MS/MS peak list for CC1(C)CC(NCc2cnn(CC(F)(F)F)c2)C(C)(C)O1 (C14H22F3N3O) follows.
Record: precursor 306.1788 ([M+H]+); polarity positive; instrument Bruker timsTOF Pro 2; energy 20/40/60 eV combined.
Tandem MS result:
strong (>30%): 163.048
medium (5-30%): 93.045 250.117
weak (<5%): 110.021 306.179
Ion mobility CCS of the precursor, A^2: 170.1
